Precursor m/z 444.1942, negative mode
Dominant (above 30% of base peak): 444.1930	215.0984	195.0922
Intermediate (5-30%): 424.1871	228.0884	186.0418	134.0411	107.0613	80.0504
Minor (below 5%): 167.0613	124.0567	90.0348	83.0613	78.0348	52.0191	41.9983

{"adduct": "[M-H]-", "formula": "C24H24FN7O", "fragments": "228.0884 C11H10N5O-, 215.0984 C13H12FN2-, 195.0922 C13H11N2-, 186.0418 C8H4N5O-, 107.0613 C6H7N2-", "diagnostic_ions": "41.9983 = cyanate", "class": "Azoles / Imidazoles", "name": "Selonsertib", "smiles": "Cc1cc(F)c(C(=O)Nc2cccc(-c3nncn3C(C)C)n2)cc1-n1cnc(C2CC2)c1", "instrument": "Orbitrap ID-X, MSn scans merged into one pseudo-MS2", "collision_energy": "NCE 20/30/40/60 merged"}
